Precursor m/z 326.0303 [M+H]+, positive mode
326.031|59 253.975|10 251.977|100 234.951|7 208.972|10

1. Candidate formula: C13H13BrFN3O
2. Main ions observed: 251.977 C9H7BrN3O+, 234.951 C9H4BrN2O+
3. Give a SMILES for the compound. CC(C)(CF)NC(=O)c1cc(Br)c2nccnc2c1
4. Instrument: Bruker timsTOF Pro 2
5. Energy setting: 20 eV
6. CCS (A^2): 166.3
